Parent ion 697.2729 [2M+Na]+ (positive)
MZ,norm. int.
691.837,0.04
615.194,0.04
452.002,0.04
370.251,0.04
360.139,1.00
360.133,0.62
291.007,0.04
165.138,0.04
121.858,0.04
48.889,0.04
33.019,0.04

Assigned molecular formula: C19H19N3O3. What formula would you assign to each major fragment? 360.133 C19H19N3NaO3+. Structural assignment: c1(C(=O)NCCc2nc3cc(C)ccc3n2C)ccc(C(=O)O)cc1. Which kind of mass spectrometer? Bruker timsTOF Pro 2. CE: 20/40/60 eV combined. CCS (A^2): 260.1.
